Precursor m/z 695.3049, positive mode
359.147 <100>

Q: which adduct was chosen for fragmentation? [2M+Na]+
Candidate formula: C19H20N4O2
Instrument: Bruker timsTOF Pro 2
Which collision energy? 20 eV
CCS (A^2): 296.5
